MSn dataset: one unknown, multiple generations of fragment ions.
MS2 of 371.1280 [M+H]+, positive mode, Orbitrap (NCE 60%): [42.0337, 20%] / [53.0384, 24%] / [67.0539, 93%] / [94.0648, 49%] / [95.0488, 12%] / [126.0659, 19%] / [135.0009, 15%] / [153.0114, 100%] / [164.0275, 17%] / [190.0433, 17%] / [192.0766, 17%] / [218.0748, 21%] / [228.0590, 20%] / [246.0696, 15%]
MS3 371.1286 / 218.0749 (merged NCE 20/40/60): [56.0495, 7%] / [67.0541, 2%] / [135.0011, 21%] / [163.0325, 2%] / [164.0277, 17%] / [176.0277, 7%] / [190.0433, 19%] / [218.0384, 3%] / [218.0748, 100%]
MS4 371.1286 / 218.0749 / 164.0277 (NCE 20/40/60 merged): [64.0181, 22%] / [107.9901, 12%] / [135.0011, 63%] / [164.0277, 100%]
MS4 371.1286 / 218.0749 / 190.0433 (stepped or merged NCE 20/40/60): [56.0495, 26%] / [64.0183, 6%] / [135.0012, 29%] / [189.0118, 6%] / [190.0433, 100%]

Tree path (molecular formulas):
C17H19N6O2S+, minus C6H7N3O2 gives C11H12N3S+, minus C4H6 gives C7H6N3S+
C17H19N6O2S+, minus C6H7N3O2 gives C11H12N3S+, minus C2H4 gives C9H8N3S+
Q: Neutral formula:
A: C17H18N6O2S
Q: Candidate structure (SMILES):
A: c1(OC)cc(NC(=O)C2CCCN(c3ncnc4sccc34)C2)ncn1
Q: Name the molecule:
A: N-(6-methoxypyrimidin-4-yl)-1-{thieno[2,3-d]pyrimidin-4-yl}piperidine-3-carboxamide
